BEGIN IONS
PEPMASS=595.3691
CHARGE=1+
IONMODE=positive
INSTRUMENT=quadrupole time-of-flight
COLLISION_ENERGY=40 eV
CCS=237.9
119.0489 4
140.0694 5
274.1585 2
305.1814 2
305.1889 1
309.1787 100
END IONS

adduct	[2M+Na]+
neutral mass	286.1893
formula	C14H26N2O4
smiles	CC1(C)CCC(CNC(=O)N2CCOCC2CO)OC1
name	(3R)-N-[(5,5-dimethyloxan-2-yl)methyl]-3-(hydroxymethyl)morpholine-4-carboxamide
